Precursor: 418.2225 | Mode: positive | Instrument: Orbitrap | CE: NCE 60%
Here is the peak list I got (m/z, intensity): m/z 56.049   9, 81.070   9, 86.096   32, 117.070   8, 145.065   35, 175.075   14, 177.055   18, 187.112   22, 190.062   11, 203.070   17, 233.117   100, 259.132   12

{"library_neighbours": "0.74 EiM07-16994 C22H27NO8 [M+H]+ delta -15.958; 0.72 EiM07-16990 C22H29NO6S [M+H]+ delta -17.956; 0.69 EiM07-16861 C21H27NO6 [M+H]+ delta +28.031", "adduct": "[M+H]+", "formula": "C23H31NO6", "class": "Carboxylic acids and derivatives", "smiles": "CCCCc1cc(=O)oc2c(C)c(OC(C)C(=O)NC(CC(C)C)C(=O)O)ccc12", "name": "EiM07-16987"}
